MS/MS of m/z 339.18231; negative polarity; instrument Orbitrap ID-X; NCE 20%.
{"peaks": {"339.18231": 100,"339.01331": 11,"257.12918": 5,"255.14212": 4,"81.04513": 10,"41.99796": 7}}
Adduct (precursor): [M-H]-. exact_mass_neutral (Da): 340.1899. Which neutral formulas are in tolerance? C9H22F2N10O2 (+0.2 ppm), C15H29FO7 (-0.4 ppm), C19H24N4O2 (-1.0 ppm), C14H25ClN8 (+1.5 ppm), C14H27F3N4S (-3.7 ppm); 19 CHNOPSFCl formulas within 5 ppm. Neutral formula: C19H24N4O2. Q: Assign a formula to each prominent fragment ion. 257.12918 C15H17N2O2-, 81.04513 C4H5N2-, 41.99796 CNO-. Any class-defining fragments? 41.99796 = cyanate. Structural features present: amide; benzene ring; pyrazole. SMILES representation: CC(C)CC(=O)N1CCc2cc(CNC(=O)c3ccnn3C)ccc21. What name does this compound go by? 1-METHYL-N-{[1-(3-METHYLBUTANOYL)-2,3-DIHYDRO-1H-INDOL-5-YL]METHYL}-1H-PYRAZOLE-5-CARBOXAMIDE.
